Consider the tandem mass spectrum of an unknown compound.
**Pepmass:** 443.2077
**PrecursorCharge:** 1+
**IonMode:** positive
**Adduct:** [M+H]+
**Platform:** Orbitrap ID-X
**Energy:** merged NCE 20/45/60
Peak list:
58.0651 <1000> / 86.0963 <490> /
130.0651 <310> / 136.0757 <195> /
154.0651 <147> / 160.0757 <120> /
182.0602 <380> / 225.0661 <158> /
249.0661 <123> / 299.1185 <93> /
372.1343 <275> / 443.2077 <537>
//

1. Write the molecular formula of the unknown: C26H26N4O3
2. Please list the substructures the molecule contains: imide, methoxy, tertiary amine, benzene ring, indole
3. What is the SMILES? c1[nH]c2ccccc2c1C1=C(c2cn(CCCN(C)C)c3ccc(OC)cc23)C(=O)NC1=O
